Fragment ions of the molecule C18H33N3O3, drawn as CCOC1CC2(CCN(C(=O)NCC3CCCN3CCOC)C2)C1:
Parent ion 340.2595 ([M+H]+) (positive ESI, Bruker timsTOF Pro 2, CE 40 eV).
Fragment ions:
84.082	2
88.077	2
93.071	3
110.097	3
125.072	2
127.087	18
136.077	3
142.123	16
153.103	75
156.139	3
185.129	100
